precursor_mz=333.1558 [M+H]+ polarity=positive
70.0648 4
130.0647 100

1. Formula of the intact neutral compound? C16H20N4O4
2. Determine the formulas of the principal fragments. 130.0647 C9H8N+, 70.0648 C4H8N+
3. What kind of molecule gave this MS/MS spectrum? Carboxylic acids and derivatives / Amino acids, peptides, and analogues
4. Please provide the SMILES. NC(=O)NCCCC(NC(=O)Cn1ccc2ccccc21)C(=O)O
5. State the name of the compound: EiM08-11096
6. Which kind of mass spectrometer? Orbitrap ID-X
7. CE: 60% (normalized)
